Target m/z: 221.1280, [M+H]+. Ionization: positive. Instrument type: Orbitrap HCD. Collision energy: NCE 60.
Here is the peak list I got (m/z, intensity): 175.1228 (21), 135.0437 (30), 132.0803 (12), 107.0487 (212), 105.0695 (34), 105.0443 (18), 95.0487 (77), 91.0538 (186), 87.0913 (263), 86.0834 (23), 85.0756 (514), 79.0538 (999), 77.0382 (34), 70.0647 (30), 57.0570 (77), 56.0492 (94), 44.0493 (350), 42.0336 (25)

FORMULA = C12H16N2O2
SMILES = O=C(O)C(c1ccccc1)N1CCNCC1
